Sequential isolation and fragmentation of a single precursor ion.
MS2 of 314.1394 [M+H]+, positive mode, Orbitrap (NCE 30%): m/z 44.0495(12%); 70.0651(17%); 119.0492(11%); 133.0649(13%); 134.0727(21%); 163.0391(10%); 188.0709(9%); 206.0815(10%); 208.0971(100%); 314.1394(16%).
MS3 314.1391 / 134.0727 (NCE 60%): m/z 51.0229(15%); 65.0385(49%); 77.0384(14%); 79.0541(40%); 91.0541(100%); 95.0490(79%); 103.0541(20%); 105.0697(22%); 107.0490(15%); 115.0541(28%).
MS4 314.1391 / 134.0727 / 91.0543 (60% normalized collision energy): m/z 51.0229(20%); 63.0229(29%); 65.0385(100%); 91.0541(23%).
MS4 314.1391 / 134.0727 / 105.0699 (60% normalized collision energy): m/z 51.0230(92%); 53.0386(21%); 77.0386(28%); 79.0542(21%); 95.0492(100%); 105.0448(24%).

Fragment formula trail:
C18H20NO4+, minus C9H10NO3 gives C9H10O+, minus C2H3O gives C7H7+
C18H20NO4+, minus C9H10NO3 gives C9H10O+, minus CHO gives C8H9+
- Neutral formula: C18H19NO4
- What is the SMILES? C1c2ccccc2OCCN1CCOc1cccc(C(=O)O)c1
